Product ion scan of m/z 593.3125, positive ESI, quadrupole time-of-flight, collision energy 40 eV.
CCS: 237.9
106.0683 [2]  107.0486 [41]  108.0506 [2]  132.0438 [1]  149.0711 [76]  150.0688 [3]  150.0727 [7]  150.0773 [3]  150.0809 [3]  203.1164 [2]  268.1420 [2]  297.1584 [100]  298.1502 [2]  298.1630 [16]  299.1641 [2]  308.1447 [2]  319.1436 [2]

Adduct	[2M+H]+
Formula	C18H20N2O2
Precursor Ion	C36H41N4O4+
Fragments	297.1584 C18H21N2O2+; 149.0711 C8H9N2O+; 107.0486 C7H7O+
Smiles	CC(CCc1ccc(O)cc1)Nc1ccc2c(c1)C(=O)NC2
